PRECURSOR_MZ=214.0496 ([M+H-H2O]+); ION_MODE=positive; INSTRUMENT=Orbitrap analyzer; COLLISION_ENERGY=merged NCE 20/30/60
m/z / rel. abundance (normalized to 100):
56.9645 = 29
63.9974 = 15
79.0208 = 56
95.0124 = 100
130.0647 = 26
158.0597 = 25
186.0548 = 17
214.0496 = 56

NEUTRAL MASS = 231.0532
CANDIDATE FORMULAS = C12H9NO4 (-1.2 ppm), C7H10ClN5O2 (+2.5 ppm), C13H10FNS (+4.7 ppm); 7 CHNOPSFCl formulas within 5 ppm
FORMULA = C12H9NO4
NEUTRAL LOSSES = CO (carbon monoxide) to 186.0548
GROUPS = carboxylic acid; amide; benzene ring; furan
SMILES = O=C(O)c1cccc(NC(=O)c2ccco2)c1
NAME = 3-(furan-2-amido)benzoic acid
